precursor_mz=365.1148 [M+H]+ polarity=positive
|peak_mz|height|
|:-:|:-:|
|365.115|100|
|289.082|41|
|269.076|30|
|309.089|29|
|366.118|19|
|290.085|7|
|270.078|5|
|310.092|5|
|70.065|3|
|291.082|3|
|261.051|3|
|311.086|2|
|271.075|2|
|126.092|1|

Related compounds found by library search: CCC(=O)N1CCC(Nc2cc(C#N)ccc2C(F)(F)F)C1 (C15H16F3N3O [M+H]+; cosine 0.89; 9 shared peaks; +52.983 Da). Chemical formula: C15H19F3N2O3S. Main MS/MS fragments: 309.089 C12H16F3N2O2S+, 289.082 C12H15F2N2O2S+, 269.076 C12H14FN2O2S+. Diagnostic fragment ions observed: 70.065 = pyrrolinium (proline/pyrrolidine immonium). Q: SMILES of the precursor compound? CCC(=O)N1CCC(Nc2ccc(S(C)(=O)=O)cc2C(F)(F)F)C1. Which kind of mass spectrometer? Bruker timsTOF Pro 2. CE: 20 eV. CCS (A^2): 181.6.
